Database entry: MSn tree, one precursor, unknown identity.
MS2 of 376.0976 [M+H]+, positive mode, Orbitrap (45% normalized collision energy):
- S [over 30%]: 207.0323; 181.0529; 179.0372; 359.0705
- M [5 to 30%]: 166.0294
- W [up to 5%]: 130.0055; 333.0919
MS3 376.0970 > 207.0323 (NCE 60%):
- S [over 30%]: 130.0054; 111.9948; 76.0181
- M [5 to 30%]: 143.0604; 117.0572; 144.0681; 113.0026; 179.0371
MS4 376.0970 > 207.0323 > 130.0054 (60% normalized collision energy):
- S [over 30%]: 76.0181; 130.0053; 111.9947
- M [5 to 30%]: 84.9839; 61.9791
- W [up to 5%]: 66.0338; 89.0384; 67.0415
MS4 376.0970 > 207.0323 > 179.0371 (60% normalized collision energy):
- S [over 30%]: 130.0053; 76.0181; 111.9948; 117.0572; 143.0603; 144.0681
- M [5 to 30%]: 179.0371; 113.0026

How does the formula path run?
C17H16ClFN5O2+ -(C7H8FN3O)-> C10H8ClN2O+ -(CO)-> C9H8ClN2+
Provide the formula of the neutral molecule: C17H15ClFN5O2
Suggested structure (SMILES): CCc1nc2ccc(Cl)cn2c1C(=O)Nc1ccc(F)c(NC(N)=O)c1
